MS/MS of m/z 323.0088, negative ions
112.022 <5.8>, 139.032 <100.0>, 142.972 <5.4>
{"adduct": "[M-H]-", "candidate_formulas": "C15H8F3O3P (-0.7 ppm), C14H4F4N2O3 (+0.8 ppm), C14H13ClN2OS2 (+0.9 ppm), C13H9ClN2O6 (+3.6 ppm), C12H18ClO2PS2 (-4.2 ppm); 55 CHNOPSFCl formulas within 5 ppm", "formula": "C14H13ClN2OS2", "groups": "amide; thioether; benzene ring; thiazole; aryl chloride", "smiles": "O=C(CSc1ccc(Cl)cc1)Nc1nc2c(s1)CCC2", "instrument": "Orbitrap ID-X", "collision_energy": "30% (normalized)"}
